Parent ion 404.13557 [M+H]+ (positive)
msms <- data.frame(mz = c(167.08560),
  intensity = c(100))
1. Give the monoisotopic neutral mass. 403.1281
2. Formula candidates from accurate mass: C13H19ClFN9O3 (-0.1 ppm), C21H17N5O4 (+0.6 ppm), C17H26Cl2F3NO2 (-2.4 ppm), C16H32Cl2NO2PS (+3.6 ppm); 75 CHNOPSFCl formulas within 5 ppm
3. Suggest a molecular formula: C21H17N5O4
4. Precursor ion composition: C21H18N5O4+
5. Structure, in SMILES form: O=C(O)Cn1cnc2c(NC(=O)OC(c3ccccc3)c3ccccc3)ncnc21
6. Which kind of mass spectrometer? Orbitrap ID-X
7. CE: NCE 20
